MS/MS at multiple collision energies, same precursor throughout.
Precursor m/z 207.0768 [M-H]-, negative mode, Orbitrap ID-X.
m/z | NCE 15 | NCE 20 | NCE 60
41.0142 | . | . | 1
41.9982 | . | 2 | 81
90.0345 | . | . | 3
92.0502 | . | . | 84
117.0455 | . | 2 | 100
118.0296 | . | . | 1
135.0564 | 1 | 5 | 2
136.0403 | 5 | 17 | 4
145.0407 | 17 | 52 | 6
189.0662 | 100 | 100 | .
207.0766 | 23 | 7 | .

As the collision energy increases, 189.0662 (C10H9N2O2-) gives way to 117.0455 (C7H5N2-) as the dominant ion.
Fragments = 189.0662 C10H9N2O2-, 145.0407 C8H5N2O-, 117.0455 C7H5N2-, 92.0502 C6H6N-, 41.9982 CNO-
Formula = C10H12N2O3
Smiles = CC(NC(=O)c1ccccc1N)C(=O)O
Name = Anthraniloylalanin
